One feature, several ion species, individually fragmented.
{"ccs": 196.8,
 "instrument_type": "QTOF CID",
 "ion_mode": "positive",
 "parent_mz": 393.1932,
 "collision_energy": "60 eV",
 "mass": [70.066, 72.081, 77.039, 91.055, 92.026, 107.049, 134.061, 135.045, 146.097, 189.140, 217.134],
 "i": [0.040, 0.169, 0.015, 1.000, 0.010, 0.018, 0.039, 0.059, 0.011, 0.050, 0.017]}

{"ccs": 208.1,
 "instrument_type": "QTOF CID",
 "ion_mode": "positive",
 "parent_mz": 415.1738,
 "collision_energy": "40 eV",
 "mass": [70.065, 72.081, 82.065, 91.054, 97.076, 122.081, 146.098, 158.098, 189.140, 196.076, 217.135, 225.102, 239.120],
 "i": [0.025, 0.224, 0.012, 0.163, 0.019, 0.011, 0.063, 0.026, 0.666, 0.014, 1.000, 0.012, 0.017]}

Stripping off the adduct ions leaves 392.1859 from 393.1932 as [M+H]+; 392.1846 from 415.1738 as [M+Na]+.
Question: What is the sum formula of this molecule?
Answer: C22H24N4O3
Question: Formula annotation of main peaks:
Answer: from the [M+Na]+ precursor, 217.135 C13H17N2O+, 189.140 C12H17N2+, 146.098 C10H12N+, 91.054 C7H7+, 72.081 C4H10N+
Question: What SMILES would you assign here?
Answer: COc1ccc(-c2nc(CN(C)C3CCN(Cc4ccccc4)C3=O)no2)cc1
